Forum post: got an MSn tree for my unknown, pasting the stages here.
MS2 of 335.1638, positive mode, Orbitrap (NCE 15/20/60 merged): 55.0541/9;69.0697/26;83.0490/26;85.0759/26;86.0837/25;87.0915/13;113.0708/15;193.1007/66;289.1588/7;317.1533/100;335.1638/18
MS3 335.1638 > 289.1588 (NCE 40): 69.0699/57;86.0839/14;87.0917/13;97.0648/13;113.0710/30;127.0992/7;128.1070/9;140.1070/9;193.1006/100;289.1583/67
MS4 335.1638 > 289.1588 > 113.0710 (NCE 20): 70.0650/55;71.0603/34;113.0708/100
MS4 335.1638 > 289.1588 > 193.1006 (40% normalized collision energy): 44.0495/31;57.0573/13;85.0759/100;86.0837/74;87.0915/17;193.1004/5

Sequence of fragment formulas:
C14H27N2O5S+ -(CH2O2)-> C13H25N2O3S+ -(C8H16O2S)-> C5H9N2O+
C14H27N2O5S+ -(CH2O2)-> C13H25N2O3S+ -(C6H8O)-> C7H17N2O2S+
adduct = [M+H]+
formula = C14H26N2O5S
smiles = CCCS(=O)(=O)N1CCN(C(=O)CC(C)(C)CC(=O)O)CC1
